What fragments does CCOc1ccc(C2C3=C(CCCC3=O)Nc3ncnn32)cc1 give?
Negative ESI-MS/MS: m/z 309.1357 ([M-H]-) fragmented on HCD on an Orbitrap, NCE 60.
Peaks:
+++ (>30%) | 187.0617
++ (5-30%) | 160.0509 251.0821 252.0770 279.0880
+ (<5%) | 66.0092 118.0293 145.0400 212.0710 223.0616 237.0772 280.0957
